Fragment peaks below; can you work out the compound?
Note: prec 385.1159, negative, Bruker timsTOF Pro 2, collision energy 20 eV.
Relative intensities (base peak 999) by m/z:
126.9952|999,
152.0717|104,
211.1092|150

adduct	[M+HCOO]-
formula	C16H21ClN2O4
groups	amide, alcohol, benzene ring, piperidine, aryl chloride
smiles	NC(=O)CC1(O)CCCN(C(=O)CCOc2ccccc2Cl)C1
